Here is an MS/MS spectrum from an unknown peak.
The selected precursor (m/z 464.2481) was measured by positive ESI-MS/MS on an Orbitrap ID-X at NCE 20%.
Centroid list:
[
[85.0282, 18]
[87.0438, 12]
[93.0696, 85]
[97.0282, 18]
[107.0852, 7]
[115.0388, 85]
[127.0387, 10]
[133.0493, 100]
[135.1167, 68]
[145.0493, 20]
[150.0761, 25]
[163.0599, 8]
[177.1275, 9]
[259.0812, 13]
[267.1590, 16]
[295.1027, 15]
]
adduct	[M+NH4]+
formula	C21H34O10
smiles	CC1(C)C2CC=C(COC3OC(COC4OCC(O)(CO)C4O)C(O)C(O)C3O)C1C2
